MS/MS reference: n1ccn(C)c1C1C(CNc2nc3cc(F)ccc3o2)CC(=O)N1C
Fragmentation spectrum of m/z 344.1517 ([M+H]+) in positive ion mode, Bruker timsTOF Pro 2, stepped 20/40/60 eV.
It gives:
dominant:
344.152 / 110.060 / 165.047 / 83.061
intermediate:
121.076 / 149.071 / 180.114 / 133.077 / 82.065 / 192.114 / 161.071 / 313.109
minor:
98.061 / 111.024 / 95.030 / 135.089
CCS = 179.1
